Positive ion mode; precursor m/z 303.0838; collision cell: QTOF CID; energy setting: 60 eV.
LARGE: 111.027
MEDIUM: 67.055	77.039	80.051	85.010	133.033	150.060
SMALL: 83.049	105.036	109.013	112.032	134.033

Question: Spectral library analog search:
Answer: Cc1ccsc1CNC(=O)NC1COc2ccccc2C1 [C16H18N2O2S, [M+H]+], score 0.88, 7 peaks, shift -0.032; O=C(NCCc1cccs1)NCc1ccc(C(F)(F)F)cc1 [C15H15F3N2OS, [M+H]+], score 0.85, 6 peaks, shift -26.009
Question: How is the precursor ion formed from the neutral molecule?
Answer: [M+H]+
Question: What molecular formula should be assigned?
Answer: C12H18N2O3S2
Question: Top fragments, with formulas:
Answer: 133.033 C5H9O2S+, 111.027 C6H7S+, 67.055 C5H7+
Question: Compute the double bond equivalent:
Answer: 5
Question: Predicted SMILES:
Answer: O=C(NCCc1cccs1)NC1CCCS(=O)(=O)C1
